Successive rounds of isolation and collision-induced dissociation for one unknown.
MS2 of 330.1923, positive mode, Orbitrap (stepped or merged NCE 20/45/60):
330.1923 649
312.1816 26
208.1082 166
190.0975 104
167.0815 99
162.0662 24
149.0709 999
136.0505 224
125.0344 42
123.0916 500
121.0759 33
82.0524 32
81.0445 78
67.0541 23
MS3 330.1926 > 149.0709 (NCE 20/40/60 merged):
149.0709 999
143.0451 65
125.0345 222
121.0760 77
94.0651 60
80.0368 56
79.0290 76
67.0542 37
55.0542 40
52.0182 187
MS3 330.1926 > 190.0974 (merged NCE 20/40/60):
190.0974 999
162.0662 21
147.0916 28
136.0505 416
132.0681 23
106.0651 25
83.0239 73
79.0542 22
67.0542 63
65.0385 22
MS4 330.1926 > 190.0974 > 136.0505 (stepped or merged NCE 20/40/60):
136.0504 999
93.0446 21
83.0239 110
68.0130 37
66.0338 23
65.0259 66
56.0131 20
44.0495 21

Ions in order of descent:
C17H24N5O2+ -(C9H15N3O)-> C8H9N2O+
C17H24N5O2+ -(C7H12N2O)-> C10H12N3O+ -(C4H6)-> C6H6N3O+
Q: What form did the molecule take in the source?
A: [M+H]+
Q: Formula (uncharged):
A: C17H23N5O2
Q: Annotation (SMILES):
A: Cn1nc(C2CCCOC2)cc1NC(=O)c1cnc2n1CCCC2
